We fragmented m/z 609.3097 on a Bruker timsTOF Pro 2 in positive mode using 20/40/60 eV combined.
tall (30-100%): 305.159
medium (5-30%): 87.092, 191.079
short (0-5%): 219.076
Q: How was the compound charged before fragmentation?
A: [2M+H]+
Q: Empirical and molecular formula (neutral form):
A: C13H19F3N4O
Q: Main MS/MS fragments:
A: 305.159 C13H20F3N4O+, 191.079 C8H10F3N2+, 87.092 C4H11N2+
Q: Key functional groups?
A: amide; secondary amine; piperazine; pyrazole; trifluoromethyl
Q: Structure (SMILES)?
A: Cc1nn(CC(F)(F)F)c(C)c1CC(=O)N1CCNCC1
